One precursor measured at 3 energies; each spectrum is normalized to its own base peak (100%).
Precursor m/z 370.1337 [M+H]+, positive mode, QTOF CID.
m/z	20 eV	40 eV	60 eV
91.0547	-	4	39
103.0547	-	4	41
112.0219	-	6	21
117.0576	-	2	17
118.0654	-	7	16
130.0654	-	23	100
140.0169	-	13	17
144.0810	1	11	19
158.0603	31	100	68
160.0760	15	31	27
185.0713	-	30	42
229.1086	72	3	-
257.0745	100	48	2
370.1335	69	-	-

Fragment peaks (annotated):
229.1086 C12H13N4O+, 140.0169 C6H6NOS+, 112.0219 C5H6NS+, 91.0547 C7H7+
Suggest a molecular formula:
C18H19N5O2S
Q: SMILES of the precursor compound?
Cc1ccc(-n2cc(C(=O)N3CCOCC3c3nc(C)cs3)nn2)cc1
